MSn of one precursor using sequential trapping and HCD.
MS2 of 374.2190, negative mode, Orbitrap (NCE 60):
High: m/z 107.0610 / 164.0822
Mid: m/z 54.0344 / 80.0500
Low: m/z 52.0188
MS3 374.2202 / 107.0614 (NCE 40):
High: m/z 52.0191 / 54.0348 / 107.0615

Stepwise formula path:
C19H28N5O3-, minus C13H21N3O3 gives C6H7N2-
Adduct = [M-H]-
Formula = C19H29N5O3
Smiles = COCCn1nc(C)c(CN(C)C(=O)c2n[nH]c3c2CC(C)OC3C)c1C
